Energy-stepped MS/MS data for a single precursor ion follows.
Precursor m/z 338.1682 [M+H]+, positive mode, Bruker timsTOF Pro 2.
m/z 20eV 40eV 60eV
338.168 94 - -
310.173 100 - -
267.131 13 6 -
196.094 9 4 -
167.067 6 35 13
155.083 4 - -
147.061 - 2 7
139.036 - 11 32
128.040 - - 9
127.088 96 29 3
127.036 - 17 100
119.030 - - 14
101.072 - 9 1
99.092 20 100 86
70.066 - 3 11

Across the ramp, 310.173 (C16H22F2N3O+) is the base peak at the low end and 127.036 (C7H5F2+) at the high end.
Fragments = 310.173 C16H22F2N3O+; 267.131 C14H17F2N2O+; 167.067 C10H9F2+; 139.036 C8H5F2+; 127.088 C6H11N2O+; 127.036 C7H5F2+; 99.092 C5H11N2+; 70.066 C4H8N+
Formula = C17H21F2N3O2
Smiles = N1(CC(=O)NCC2(c3ccc(F)cc3F)CC2)CCN(C)C(=O)C1
